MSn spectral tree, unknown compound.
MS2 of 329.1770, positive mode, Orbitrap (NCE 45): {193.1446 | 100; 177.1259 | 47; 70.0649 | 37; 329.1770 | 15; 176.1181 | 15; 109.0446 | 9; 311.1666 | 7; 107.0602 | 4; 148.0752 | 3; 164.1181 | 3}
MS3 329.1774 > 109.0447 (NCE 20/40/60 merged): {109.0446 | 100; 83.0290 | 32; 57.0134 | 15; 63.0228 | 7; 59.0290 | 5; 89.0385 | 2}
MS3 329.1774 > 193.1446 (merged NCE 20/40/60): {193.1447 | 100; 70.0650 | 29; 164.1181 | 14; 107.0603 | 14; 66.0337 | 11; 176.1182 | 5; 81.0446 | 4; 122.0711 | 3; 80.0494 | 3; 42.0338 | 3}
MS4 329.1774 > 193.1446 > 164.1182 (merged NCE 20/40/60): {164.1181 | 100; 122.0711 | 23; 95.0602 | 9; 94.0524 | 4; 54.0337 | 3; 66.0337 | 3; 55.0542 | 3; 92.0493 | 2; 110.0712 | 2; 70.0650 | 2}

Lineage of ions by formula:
C18H22FN4O+ -(C11H16N4O)-> C7H6F+
C18H22FN4O+ -(C8H5FO)-> C10H17N4+ -(CH3N)-> C9H14N3+
ADDUCT: [M+H]+
FORMULA: C18H21FN4O
SMILES: Cc1cc(N2CCCC2)nc(CNC(=O)Cc2ccc(F)cc2)n1
